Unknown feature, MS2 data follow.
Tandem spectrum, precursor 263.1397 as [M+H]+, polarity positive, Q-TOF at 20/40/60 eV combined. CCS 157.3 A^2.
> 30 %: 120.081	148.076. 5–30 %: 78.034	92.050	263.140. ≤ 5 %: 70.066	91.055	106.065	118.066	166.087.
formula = C14H18N2O3
smiles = O=C(O)C1CCCN1C(=O)CCCc1ccccn1
